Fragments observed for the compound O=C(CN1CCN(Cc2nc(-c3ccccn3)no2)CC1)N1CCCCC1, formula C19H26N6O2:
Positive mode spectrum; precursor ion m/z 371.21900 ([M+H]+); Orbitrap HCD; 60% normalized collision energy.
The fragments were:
strong (>30%): 98.08373 111.09152
medium (5-30%): 70.06488 82.06490 83.06015 84.08056 97.07588 98.09597
